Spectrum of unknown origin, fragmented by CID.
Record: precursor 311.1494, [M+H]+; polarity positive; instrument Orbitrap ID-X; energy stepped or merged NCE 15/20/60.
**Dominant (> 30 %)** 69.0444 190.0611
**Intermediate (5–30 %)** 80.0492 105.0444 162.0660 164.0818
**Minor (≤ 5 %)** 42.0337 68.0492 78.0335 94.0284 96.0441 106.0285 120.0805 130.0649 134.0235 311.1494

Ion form [M+H]+; neutral M computed as 311.1494 - 1.0073 = 310.1421.
18 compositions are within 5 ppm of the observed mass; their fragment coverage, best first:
C17H18N4O2 -2.7 ppm, 100%
C10H18N10S -5.0 ppm, 88%
C8H20FN8O2P -3.1 ppm, 84%
m/z 162.0660 unexplained by C10H18N10S; explained by C17H18N4O2 as C8H8N3O+.
Selected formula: C17H18N4O2 (error -2.7 ppm, RDBE 11).
Key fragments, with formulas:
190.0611 C9H8N3O2+, loss of C8H11N
164.0818 C8H10N3O+, loss of C9H9NO
162.0660 C8H8N3O+, loss of C9H11NO
106.0285 C6H4NO+, loss of C11H15N3O
105.0444 C6H5N2+, loss of C11H14N2O2
80.0492 C5H6N+, loss of C12H13N3O2
69.0444 C3H5N2+, loss of C14H14N2O2
Fragment-to-structure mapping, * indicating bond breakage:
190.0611 *C(=O)c1cccn1Cc1noc(C)n1
164.0818 *c1cccn1Cc1noc(C)n1
162.0660 *c1cccn1Cc1noc(C)n1
106.0285 *Cn1cccc1C(*)=O
It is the C17H18N4O2 compound drawn as CCc1ccccc1NC(=O)c1cccn1Cc1noc(C)n1.
